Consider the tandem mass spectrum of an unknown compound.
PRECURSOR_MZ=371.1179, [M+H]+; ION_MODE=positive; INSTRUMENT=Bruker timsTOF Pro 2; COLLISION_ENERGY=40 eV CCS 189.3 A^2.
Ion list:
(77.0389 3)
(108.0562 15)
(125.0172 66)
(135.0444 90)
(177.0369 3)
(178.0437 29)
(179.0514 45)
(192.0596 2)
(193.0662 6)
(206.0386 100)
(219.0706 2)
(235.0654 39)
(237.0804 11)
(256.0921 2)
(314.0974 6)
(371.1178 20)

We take [M+H]+, so the intact neutral weighs 371.1179 - 1.0073 = 370.1106 Da.
Within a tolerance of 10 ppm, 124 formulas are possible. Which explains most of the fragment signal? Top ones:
C11H18N10OS2 -0.1 ppm, 100%
C15H19FN4O4S -1.3 ppm, 100%
C18H18N4O3S +1.8 ppm, 100%
C13H13F3N8O2 -2.0 ppm, 100%
Equal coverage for C18H18N4O3S and C11H18N10OS2 in the MS/MS; the formula we report is C18H18N4O3S (+1.8 ppm, RDBE 12).
Identify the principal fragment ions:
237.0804 C10H13N4OS+, loss of C8H6O2
235.0654 C10H11N4OS+, loss of C8H8O2
206.0386 C9H8N3OS+, loss of C9H11NO2
178.0437 C8H8N3S+, loss of C10H11NO3
135.0444 C8H7O2+, loss of C10H12N4OS; methylenedioxybenzyl or methoxybenzoyl
125.0172 C5H5N2S+, loss of C13H14N2O3
77.0389 C6H5+, loss of C12H14N4O3S; phenyl
Give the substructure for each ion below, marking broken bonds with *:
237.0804 *N(C)C(=O)c1sc(-c2cnn(C)c2)nc1C
235.0654 *N(C)C(=O)c1sc(-c2cnn(C)c2)nc1C
206.0386 *C(=O)c1sc(-c2cnn(C)c2)nc1C
178.0437 *c1sc(-c2cnn(C)c2)nc1C
The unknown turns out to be N-[(1,3-dioxaindan-5-yl)methyl]-N,4-dimethyl-2-(1-methyl-1H-pyrazol-4-yl)-1,3-thiazole-5-carboxamide; its formula is C18H18N4O3S and its SMILES is Cc1nc(-c2cnn(C)c2)sc1C(=O)N(C)Cc1ccc2c(c1)OCO2.
Alternative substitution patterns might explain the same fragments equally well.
